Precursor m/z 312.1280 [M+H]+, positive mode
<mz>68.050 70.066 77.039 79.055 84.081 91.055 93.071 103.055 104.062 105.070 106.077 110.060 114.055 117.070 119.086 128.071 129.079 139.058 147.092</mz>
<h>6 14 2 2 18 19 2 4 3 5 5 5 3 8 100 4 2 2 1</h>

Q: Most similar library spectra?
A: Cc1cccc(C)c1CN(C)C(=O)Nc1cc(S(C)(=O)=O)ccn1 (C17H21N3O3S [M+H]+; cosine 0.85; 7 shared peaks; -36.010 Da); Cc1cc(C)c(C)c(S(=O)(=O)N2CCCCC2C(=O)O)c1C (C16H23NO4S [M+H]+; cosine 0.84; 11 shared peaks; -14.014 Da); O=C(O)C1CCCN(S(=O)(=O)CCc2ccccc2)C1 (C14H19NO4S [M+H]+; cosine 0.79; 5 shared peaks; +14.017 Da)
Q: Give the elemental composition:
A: C15H21NO4S
Q: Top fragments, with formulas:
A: 119.086 C9H11+; 117.070 C9H9+; 110.060 C6H8NO+; 106.077 C8H10+; 105.070 C8H9+; 84.081 C5H10N+; 70.066 C4H8N+; 68.050 C4H6N+
Q: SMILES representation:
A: C(=O)(O)CCN(C1CC1)S(=O)(=O)c1c(C)cc(C)cc1C
Q: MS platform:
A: Bruker timsTOF Pro 2
Q: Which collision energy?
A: 40 eV
Q: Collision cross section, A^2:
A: 162.3
